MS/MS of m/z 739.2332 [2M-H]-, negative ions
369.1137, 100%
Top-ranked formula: C16H22N2O6S
Which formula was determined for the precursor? C32H43N4O12S2-
Instrument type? Bruker timsTOF Pro 2
CE: 20 eV
CCS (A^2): 253.2
